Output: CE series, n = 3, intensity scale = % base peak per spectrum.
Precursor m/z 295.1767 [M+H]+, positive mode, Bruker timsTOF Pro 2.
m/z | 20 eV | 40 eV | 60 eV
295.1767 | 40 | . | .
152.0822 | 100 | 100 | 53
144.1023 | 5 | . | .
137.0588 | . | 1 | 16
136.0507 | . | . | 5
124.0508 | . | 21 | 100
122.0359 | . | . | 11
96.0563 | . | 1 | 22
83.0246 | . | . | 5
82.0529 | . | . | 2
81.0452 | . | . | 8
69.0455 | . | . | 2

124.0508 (C5H6N3O+) becomes the base peak at high energy, while 152.0822 (C7H10N3O+) holds that role at low energy.
1. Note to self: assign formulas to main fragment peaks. 152.0822 C7H10N3O+, 137.0588 C8H9O2+, 124.0508 C5H6N3O+, 122.0359 C5H4N3O+, 96.0563 C4H6N3+
2. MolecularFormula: C14H22N4O3
3. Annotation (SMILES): CCc1cc(NC(=O)N2CCOC3(CCOC3)C2)n(C)n1
